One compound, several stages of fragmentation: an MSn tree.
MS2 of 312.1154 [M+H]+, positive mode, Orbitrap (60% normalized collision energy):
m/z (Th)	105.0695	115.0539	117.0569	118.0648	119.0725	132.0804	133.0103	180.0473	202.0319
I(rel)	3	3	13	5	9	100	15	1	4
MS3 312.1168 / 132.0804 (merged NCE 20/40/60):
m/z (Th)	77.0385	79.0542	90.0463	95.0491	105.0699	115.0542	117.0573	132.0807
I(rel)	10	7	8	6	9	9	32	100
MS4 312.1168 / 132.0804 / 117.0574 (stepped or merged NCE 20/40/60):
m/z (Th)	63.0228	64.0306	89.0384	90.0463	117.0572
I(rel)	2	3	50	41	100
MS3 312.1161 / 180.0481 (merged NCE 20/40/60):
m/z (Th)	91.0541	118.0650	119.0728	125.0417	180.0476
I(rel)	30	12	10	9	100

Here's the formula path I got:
C17H18N3OS+, minus C8H8N2OS gives C9H10N+, minus CH3 gives C8H7N+
C17H18N3OS+, minus C8H8N2 gives C9H10NOS+
- Best-fit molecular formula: C17H17N3OS
- Molecular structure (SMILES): Cc1sc(NC(=O)CN2CCc3ccccc32)c(C#N)c1C
